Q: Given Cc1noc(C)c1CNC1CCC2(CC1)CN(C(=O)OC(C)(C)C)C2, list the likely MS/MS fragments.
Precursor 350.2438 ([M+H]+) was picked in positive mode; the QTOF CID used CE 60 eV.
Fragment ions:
peak	m/e	RA	annotation
1	68.050	100	C4H6N+
2	79.055	9	C6H7+
3	91.056	6	C7H7+
4	95.086	7	C7H11+
5	107.087	6	C8H11+
6	110.061	33	C6H8NO+
7	124.113	4	C8H14N+
